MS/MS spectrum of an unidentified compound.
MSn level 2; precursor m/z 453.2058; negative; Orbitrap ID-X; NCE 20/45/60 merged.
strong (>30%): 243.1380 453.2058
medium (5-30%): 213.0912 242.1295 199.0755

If [M-H]- is correct, the neutral compound is 453.2058 + 1.0073 = 454.2131 Da.
86 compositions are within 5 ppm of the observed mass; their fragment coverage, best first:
C25H30F4O3 -0.1 ppm, 100%
C24H35ClO6 +1.9 ppm, 100%
C23H35O7P +2.3 ppm, 100%
C30H30O4 -2.9 ppm, 100%
Coverage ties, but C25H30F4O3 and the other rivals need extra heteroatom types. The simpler C30H30O4 is right (-2.9 ppm; RDBE 16).
Given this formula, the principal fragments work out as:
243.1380 C16H19O2-, loss of C14H10O2
242.1295 C16H18O2-, loss of C14H11O2
213.0912 C14H13O2-, loss of C16H16O2
199.0755 C13H11O2-, loss of C17H18O2
Q: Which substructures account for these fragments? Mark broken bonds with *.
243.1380 *Oc1cc2c(c(C)c1C)C(=O)C(C1CCCC1)C2
242.1295 *Oc1cc2c(c(C)c1C)C(=O)C(C1CCCC1)C2
213.0912 *Cc1cccc(-c2ccc(C(=O)O)cc2)c1
199.0755 *c1cccc(-c2ccc(C(=O)O)cc2)c1
Compound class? Benzenoids > Benzene and substituted derivatives > Biphenyls and derivatives
Output: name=Biphenylindanone A; formula=C30H30O4; smiles=Cc1c(OCc2cccc(-c3ccc(C(=O)O)cc3)c2)cc2c(c1C)C(=O)C(C1CCCC1)C2
